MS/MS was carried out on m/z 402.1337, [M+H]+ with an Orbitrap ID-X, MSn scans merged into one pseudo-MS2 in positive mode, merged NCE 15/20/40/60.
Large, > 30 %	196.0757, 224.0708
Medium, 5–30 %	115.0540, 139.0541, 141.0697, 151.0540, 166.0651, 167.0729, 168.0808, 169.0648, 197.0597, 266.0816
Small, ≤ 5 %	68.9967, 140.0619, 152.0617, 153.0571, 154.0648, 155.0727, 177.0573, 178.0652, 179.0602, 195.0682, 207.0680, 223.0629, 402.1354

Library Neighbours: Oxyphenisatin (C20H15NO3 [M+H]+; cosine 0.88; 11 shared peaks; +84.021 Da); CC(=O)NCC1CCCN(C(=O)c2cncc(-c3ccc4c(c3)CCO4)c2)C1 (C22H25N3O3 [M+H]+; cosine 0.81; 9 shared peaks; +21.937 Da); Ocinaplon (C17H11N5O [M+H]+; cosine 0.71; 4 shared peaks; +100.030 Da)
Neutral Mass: 401.1263
Formula: C24H19NO5
Fragments: 266.0816 C16H12NO3+; 224.0708 C14H10NO2+; 223.0629 C14H9NO2+; 207.0680 C14H9NO+; 196.0757 C13H10NO+; 178.0652 C13H8N+; 177.0573 C13H7N+
Class: Benzenoids > Phenol esters
Smiles: CC(=O)Oc1ccc(C2(c3ccc(OC(C)=O)cc3)C(=O)Nc3ccccc32)cc1
Name: Oxyphenisatin acetate
